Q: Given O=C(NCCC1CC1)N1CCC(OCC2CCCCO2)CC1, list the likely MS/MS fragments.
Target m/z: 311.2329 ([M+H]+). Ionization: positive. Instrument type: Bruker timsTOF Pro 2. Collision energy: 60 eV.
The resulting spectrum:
67.0544 4 C5H7+
77.0394 9 C6H5+
79.0545 36 C6H7+
81.0705 53 C6H9+
82.0292 4 C4H4NO+
82.0656 10 C5H8N+
84.0814 100 C5H10N+
99.0801 7 C6H11O+
110.0605 13 C6H8NO+
Ion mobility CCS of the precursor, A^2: 172.8
